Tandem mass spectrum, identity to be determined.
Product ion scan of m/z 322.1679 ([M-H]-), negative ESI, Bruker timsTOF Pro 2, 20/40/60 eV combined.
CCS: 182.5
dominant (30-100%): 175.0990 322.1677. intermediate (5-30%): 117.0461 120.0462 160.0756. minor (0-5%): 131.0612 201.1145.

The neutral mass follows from [M-H]- as 322.1679 + 1.0073 = 323.1752 Da.
Against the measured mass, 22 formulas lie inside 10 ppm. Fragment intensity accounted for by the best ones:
C18H21N5O +1.8 ppm, 100%
C15H22FN5O2 -1.8 ppm, 100%
C16H26N3O2P -3.4 ppm, 100%
C17H26ClN3O -3.9 ppm, 100%
Parsimony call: C18H21N5O (+1.8 ppm, RDBE 11) beats C15H22FN5O2, which covers the fragments equally but needs more heteroatom kinds.
Product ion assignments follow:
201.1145 C11H13N4-, loss of C7H7NO
175.0990 C9H11N4-, loss of C9H9NO
120.0462 C7H6NO-, loss of C11H14N4
117.0461 C7H5N2-, loss of C11H15N3O
Q: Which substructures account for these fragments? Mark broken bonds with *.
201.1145 *CCNc1nnc(CC)c(CC)c1C#N
175.0990 *Nc1nnc(CC)c(CC)c1C#N
120.0462 *NC(=O)c1ccccc1
Hence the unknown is CCc1nnc(NCCNC(=O)c2ccccc2)c(C#N)c1CC, corresponding to C18H21N5O.
